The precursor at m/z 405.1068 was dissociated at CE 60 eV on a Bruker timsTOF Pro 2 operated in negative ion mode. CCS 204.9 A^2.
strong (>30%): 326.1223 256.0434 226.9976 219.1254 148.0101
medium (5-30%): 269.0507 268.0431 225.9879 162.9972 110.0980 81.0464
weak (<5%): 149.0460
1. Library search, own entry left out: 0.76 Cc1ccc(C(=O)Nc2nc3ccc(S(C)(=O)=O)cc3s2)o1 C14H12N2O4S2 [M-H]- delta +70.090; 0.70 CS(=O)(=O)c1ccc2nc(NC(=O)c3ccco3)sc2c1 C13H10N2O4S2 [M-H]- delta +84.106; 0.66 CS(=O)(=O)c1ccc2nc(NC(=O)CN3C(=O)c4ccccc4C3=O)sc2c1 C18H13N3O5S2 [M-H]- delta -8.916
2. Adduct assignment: [M-H]-
3. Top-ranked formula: C18H22N4O3S2
4. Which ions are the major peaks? 326.1223 C17H18N4OS-, 225.9879 C8H6N2O2S2-, 148.0101 C7H4N2S-, 81.0464 C4H5N2-
5. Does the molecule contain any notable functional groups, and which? amide, sulfone, benzene ring, pyrazole, thiazole
6. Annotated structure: CCC(CC)n1nc(C)cc1C(=O)Nc1nc2ccc(S(C)(=O)=O)cc2s1
7. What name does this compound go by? N-(6-methanesulfonyl-1,3-benzothiazol-2-yl)-3-methyl-1-(pentan-3-yl)-1H-pyrazole-5-carboxamide
